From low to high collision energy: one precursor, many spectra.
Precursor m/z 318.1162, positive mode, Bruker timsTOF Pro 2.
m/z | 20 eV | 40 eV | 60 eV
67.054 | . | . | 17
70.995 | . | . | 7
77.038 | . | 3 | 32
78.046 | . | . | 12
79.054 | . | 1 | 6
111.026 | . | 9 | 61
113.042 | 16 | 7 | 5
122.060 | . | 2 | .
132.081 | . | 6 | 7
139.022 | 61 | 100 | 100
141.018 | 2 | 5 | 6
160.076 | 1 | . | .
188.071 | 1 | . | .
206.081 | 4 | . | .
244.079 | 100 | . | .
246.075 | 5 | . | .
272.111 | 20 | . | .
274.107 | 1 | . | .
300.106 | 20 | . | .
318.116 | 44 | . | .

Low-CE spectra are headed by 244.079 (C14H14NOS+); high-CE spectra are headed by 139.022 (C7H7OS+).
Ionized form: [M+H]+
What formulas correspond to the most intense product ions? 300.106 C17H18NO2S+; 272.111 C16H18NOS+; 244.079 C14H14NOS+; 139.022 C7H7OS+; 113.042 C6H9S+; 111.026 C6H7S+; 78.046 C6H6+; 77.038 C6H5+
Elemental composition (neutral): C17H19NO3S
Deduced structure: Cc1cc(C(=O)Nc2ccc(CC(C)C(=O)O)cc2)c(C)s1
